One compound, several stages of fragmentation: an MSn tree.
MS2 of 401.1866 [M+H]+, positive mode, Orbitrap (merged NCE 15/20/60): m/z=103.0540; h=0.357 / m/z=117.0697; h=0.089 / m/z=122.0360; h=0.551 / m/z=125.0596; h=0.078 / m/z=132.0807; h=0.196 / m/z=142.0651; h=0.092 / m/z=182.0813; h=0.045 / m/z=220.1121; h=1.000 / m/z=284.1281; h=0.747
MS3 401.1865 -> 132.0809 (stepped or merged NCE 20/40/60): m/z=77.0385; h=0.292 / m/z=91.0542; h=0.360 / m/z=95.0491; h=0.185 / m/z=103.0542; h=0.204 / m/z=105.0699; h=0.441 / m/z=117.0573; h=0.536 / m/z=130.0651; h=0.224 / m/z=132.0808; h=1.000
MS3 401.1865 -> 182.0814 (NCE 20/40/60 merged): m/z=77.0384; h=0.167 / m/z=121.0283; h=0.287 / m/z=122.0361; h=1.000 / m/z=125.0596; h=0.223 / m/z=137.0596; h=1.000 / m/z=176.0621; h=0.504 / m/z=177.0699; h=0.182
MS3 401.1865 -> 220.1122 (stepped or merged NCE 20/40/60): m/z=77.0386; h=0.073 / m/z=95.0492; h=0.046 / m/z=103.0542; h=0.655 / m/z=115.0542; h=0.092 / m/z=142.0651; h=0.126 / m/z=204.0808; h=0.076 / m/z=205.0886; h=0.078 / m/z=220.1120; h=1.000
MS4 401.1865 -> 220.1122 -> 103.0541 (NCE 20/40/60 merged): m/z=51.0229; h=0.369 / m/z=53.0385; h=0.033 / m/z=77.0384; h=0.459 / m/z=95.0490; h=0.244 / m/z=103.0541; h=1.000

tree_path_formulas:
C25H25N2O3+ -(C16H15NO3)-> C9H10N+
C25H25N2O3+ -(C16H13N)-> C9H12NO3+
C25H25N2O3+ -(C9H11NO3)-> C16H14N+ -(C8H7N)-> C8H7+
{"formula": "C25H24N2O3", "smiles": "COc1ccccc1OCC(=O)NCC(c1ccccc1)c1c[nH]c2ccccc12"}
